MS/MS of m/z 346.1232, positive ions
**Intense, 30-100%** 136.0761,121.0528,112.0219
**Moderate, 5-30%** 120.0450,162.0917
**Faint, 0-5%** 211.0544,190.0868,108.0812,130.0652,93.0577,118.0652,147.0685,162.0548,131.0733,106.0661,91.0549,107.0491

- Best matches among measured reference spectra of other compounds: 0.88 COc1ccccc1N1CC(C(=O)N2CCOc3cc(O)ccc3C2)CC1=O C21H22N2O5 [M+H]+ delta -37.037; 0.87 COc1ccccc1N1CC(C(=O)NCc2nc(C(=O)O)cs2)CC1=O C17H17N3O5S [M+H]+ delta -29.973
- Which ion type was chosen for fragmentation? [M+H]+
- Possible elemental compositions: C10H19N9OS2 (+1.5 ppm), C17H19N3O3S (+3.5 ppm), C15H21FNO5P (+5.2 ppm); 70 CHNOPSFCl formulas within 10 ppm
- Assigned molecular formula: C17H19N3O3S
- Enter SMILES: COc1ccccc1N1CC(C(=O)NCc2nc(C)cs2)CC1=O
- Give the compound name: 1-(2-methoxyphenyl)-N-[(4-methyl-1,3-thiazol-2-yl)methyl]-5-oxopyrrolidine-3-carboxamide
- Instrument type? Bruker timsTOF Pro 2
- Which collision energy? 40 eV
